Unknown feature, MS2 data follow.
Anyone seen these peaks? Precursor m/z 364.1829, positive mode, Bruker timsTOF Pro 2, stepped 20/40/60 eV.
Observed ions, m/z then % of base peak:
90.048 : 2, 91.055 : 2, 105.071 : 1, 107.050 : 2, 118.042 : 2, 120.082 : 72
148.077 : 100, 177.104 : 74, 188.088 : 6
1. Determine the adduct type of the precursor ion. [M+H]+
2. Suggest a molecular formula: C22H22FN3O
3. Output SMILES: CNC(=O)c1ccc(CN2CC=C(c3c[nH]c4cc(F)ccc34)CC2)cc1
